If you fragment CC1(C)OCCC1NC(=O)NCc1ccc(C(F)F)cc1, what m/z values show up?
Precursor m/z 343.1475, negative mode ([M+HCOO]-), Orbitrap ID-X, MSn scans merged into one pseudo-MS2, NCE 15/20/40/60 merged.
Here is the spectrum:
44.9978 100
136.0568 11
277.1357 3
297.1417 7
343.1470 7
